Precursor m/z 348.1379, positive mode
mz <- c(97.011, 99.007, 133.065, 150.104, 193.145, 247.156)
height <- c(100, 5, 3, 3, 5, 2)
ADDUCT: [M+H]+
FORMULA: C17H21N3O3S
PRECURSOR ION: C17H22N3O3S+
FRAGMENTS: 97.011 C5H5S+
RDBE: 9
SMILES: CC(C(=O)NC(N)=O)N(C)Cc1ccc(OCc2cccs2)cc1
INSTRUMENT: Bruker timsTOF Pro 2
COLLISION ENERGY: 40 eV
CCS: 171.2
